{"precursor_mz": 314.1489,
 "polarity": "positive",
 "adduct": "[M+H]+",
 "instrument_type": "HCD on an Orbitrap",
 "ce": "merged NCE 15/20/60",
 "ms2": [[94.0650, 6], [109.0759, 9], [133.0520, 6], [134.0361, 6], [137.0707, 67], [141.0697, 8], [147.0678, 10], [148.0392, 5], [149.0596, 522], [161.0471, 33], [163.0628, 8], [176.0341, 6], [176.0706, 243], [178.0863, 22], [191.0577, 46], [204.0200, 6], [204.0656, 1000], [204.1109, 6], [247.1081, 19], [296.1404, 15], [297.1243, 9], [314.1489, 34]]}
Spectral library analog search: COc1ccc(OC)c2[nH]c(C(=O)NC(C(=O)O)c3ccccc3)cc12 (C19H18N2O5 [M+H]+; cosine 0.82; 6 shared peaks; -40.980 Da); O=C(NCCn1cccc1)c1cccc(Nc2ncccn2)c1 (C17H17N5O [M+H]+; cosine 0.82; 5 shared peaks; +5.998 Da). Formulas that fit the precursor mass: C12H19F4N3O2 (+0.9 ppm), C17H19N3O3 (-3.3 ppm), C11H24ClN3O5 (+3.8 ppm); 17 CHNOPSFCl formulas within 5 ppm. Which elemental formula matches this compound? C17H19N3O3. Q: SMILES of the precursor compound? COc1cc2cc(C(=O)NCCn3cccc3)[nH]c2cc1OC. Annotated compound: 5,6-dimethoxy-N-[2-(1H-pyrrol-1-yl)ethyl]-1H-indole-2-carboxamide.
